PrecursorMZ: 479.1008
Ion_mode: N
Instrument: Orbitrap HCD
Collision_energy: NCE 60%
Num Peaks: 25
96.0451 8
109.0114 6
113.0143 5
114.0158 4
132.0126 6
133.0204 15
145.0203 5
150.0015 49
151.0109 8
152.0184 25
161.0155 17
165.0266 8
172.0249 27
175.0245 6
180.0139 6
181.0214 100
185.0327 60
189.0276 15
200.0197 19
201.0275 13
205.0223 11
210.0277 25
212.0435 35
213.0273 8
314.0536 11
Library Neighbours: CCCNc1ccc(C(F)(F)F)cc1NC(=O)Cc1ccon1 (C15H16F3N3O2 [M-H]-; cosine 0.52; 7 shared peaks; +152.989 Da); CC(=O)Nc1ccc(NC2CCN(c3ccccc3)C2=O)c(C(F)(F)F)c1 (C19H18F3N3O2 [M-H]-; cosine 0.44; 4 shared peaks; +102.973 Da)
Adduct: [M-H]-
Formula: C21H19F3N4O4S
Rdbe: 13
Smiles: Cc1cc(CSc2ccccc2C(=O)NCCNc2ccc(C(F)(F)F)cc2[N+](=O)[O-])on1
